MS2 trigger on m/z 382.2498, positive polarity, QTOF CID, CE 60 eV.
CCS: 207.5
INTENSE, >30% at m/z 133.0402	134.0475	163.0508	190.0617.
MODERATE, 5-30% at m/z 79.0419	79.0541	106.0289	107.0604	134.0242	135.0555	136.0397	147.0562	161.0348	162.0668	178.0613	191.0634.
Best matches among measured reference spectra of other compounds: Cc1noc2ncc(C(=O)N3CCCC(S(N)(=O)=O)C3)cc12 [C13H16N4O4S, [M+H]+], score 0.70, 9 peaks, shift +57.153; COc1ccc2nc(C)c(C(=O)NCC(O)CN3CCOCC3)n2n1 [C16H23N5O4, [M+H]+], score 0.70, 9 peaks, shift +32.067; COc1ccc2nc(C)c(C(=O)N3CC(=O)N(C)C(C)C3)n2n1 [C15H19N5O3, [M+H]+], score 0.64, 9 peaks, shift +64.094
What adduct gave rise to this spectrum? [M+H]+
Neutral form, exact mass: 381.2416
Formula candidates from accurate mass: C21H36NO3P (-2.0 ppm), C23H31N3O2 (+2.4 ppm), C17H33F2N3O4 (-3.6 ppm), C19H27N9 (+9.4 ppm); 34 CHNOPSFCl formulas within 10 ppm
Which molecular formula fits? C23H31N3O2
Number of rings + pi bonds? 10
Structure, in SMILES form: O=C(c1cncc(C(=O)N2CCC23CCCCC3)c1)N1CCC12CCCCC2
